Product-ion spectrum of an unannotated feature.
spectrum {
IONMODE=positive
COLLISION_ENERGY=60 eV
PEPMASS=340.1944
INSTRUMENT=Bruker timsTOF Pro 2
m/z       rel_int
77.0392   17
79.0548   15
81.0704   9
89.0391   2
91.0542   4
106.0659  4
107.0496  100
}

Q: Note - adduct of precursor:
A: [M+H]+
Q: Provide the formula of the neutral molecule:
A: C18H29NO3S
Q: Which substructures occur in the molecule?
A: secondary amine; benzene ring
Q: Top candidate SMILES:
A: CC(C)(C)OC1CC(NCc2ccc(S(C)(=O)=O)cc2)C1(C)C
